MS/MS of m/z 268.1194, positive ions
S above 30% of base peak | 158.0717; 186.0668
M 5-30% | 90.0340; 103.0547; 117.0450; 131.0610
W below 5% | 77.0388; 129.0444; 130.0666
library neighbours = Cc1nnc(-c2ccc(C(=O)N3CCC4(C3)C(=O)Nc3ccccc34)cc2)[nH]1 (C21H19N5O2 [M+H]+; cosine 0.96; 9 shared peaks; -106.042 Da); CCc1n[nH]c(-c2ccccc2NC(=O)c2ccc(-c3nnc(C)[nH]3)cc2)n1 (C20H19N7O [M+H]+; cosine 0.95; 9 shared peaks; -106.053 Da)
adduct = [M+H-CH3OH]+
formula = C15H17N5O2
fragments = 158.0717 C9H8N3+; 117.0450 C7H5N2+
groups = methoxy; benzene ring
smiles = COC(C)(C)c1noc(-c2ccc(-c3nnc(C)[nH]3)cc2)n1
instrument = Bruker timsTOF Pro 2
collision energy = 40 eV
ccs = 163.8
